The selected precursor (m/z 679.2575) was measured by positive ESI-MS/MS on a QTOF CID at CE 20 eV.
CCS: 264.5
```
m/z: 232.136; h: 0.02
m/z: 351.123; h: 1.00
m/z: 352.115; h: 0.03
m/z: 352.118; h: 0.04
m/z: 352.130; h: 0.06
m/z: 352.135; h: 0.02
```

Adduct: [2M+Na]+
Neutral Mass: 328.1336
Formula: C17H17FN4O2
Fragments: 351.123 C17H17FN4NaO2+
